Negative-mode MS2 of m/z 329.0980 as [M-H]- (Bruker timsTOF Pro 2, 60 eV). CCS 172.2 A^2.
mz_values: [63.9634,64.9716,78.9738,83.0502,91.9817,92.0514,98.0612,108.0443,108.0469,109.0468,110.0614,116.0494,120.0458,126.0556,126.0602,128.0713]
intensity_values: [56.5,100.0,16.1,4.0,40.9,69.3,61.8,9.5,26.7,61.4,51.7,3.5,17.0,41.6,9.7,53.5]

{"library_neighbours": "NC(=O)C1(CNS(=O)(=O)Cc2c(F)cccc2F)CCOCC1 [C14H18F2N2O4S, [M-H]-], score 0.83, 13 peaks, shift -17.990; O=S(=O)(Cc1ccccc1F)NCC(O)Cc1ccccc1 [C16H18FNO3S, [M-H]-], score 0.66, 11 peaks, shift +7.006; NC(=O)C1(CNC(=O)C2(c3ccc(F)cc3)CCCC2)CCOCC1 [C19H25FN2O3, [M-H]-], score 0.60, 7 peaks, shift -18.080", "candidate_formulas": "C14H19FN2O4S (+1.0 ppm), C9H14F4N6O3 (-3.3 ppm), C9H15ClN10O2 (-4.6 ppm), C22H18OS (-7.8 ppm), C12H23ClO8 (-8.7 ppm); 71 CHNOPSFCl formulas within 10 ppm", "formula": "C14H19FN2O4S", "fragments": "128.0713 C6H10NO2-, 126.0556 C6H8NO2-, 110.0614 C6H8NO-, 109.0468 C7H6F-, 98.0612 C5H8NO-, 91.9817 CH2NO2S-, 64.9716 HO2S-, 63.9634 O2S-", "smiles": "NC(=O)C1(CNS(=O)(=O)Cc2ccccc2F)CCOCC1"}
